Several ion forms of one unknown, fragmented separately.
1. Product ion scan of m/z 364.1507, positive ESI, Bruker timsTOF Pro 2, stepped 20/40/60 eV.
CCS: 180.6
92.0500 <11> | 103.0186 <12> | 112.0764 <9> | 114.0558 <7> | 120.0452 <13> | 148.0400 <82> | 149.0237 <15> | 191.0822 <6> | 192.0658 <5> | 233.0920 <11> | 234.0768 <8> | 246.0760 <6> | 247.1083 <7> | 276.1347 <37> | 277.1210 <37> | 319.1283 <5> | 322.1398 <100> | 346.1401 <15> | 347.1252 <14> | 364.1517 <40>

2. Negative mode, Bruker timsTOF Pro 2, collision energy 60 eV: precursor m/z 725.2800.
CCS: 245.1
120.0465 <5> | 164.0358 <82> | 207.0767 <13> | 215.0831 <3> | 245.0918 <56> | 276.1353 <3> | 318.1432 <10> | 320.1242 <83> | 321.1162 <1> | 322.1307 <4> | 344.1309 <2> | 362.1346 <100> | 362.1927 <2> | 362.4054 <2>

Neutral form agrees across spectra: 363.1434 from 364.1507 as [M+H]+; 363.1436 from 725.2800 as [2M-H]-.
- Anyone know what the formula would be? C17H21N3O6
- Formula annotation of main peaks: from the [2M-H]- precursor, 362.1346 C17H20N3O6-, 320.1242 C15H18N3O5-, 245.0918 C13H13N2O3-, 207.0767 C10H11N2O3-, 164.0358 C8H6NO3-
- Output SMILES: c1ccc(C(=O)N2CCOC(CN(CC(=O)O)C(C)=O)C2)cc1C(N)=O
